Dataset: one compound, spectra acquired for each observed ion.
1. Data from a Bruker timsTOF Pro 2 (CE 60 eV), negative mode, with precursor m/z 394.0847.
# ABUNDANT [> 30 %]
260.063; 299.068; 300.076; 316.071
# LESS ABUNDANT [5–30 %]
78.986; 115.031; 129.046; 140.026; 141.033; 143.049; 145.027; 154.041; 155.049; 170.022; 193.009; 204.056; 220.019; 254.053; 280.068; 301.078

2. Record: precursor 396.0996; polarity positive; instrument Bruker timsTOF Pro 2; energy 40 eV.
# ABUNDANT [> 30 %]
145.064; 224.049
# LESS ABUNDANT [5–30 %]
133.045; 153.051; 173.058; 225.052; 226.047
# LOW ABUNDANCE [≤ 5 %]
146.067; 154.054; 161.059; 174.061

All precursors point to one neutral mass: 395.0920 from 394.0847 as [M-H]-; 395.0923 from 396.0996 as [M+H]+.
{"formula": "C18H16F3N3O2S", "fragments": "from the [M-H]- precursor, 300.076 C16H9F3N3-; 280.068 C16H8F2N3-; 170.022 C8H3F3N-; 140.026 C8H2N3-; 129.046 C8H5N2-", "smiles": "CC(Nc1ncnc2ccc(S(C)(=O)=O)cc12)c1cccc(C(F)(F)F)c1", "name": "6-methanesulfonyl-N-{1-[3-(trifluoromethyl)phenyl]ethyl}quinazolin-4-amine"}
